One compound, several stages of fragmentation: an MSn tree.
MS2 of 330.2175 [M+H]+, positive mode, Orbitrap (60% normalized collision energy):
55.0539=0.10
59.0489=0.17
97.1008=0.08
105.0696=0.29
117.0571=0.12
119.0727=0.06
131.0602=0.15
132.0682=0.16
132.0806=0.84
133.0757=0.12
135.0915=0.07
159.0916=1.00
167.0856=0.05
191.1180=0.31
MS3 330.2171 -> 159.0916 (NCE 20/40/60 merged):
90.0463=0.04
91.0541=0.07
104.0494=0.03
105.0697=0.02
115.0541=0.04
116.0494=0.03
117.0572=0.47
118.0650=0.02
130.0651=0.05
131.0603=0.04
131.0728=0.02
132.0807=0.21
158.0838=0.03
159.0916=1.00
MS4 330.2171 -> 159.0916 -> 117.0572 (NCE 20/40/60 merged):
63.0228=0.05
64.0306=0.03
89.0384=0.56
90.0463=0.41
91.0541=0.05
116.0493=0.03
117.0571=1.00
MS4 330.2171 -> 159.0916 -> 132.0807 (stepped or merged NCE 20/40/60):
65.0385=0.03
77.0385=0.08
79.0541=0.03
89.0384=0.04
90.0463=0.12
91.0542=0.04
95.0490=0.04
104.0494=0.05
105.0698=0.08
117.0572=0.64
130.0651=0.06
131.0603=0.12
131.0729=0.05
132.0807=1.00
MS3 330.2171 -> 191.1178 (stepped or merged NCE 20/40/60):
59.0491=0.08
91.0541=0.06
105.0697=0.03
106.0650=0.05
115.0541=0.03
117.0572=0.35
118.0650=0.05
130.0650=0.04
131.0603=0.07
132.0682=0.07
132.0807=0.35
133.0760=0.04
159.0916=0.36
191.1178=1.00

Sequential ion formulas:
C19H28N3O2+ -(C9H17NO2)-> C10H11N2+ -(C2H4N)-> C8H7N+
C19H28N3O2+ -(C9H17NO2)-> C10H11N2+ -(CHN)-> C9H10N+
C19H28N3O2+ -(C8H13NO)-> C11H15N2O+
What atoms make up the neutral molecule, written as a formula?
C19H27N3O2
Structure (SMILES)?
COCCn1cc(NC(=O)NC2CCCCC2C)c2ccccc21
